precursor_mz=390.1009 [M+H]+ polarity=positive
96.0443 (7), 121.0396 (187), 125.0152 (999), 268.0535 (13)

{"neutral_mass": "389.0931", "formula": "C22H16ClN3O2", "fragments": "125.0152 C7H6Cl+, 121.0396 C6H5N2O+", "rdbe": "16", "class": "Organoheterocyclic compounds > Indoles and derivatives > N-alkylindoles", "smiles": "O=C(Nc1ccncc1)C(=O)c1cn(Cc2ccc(Cl)cc2)c2ccccc12", "name": "Indibulin", "instrument": "Orbitrap ID-X", "collision_energy": "NCE 60%"}
